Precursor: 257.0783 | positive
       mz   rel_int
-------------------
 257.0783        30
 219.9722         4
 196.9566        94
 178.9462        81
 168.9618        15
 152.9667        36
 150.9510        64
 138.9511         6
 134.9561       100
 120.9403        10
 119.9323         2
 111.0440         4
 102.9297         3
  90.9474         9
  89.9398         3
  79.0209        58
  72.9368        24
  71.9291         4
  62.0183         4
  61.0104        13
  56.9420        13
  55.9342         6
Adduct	[M+Na]+
Candidate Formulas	C11H16F2OS (+0.4 ppm), C13H14O4 (-0.6 ppm), C8H15ClN4O2 (+3.1 ppm), C6H14N6O2S (-3.5 ppm), C7H15N4O3P (+3.9 ppm)
Formula	C13H14O4
Name	Antibiotic LL-D253gamma
Smiles	COc1cc2c(c3c1C(=O)CC(C)O3)CCO2
Instrument	Orbitrap ID-X
Collision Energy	stepped or merged NCE 20/30/60
